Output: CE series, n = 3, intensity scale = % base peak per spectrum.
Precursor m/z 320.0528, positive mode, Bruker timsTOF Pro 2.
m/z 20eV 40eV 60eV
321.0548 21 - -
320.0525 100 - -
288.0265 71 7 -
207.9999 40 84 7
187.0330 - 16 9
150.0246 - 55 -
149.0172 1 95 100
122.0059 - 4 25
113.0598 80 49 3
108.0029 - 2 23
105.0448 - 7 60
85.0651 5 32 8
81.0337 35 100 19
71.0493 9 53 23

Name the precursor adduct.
[M+H]+
Annotate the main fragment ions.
288.0265 C13H10N3OS2+, 207.9999 C8H6N3S2+, 113.0598 C6H9O2+, 108.0029 C6H4S+, 85.0651 C5H9O+, 81.0337 C5H5O+, 71.0493 C4H7O+
Candidate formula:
C14H13N3O2S2
Give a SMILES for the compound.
COC(=O)C1CC(Sc2nnc3sc4ccccc4n23)C1
